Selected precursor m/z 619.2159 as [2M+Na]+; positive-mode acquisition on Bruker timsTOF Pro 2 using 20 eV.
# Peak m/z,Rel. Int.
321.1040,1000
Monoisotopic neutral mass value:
298.1129
Neutral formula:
C14H16F2N2O3
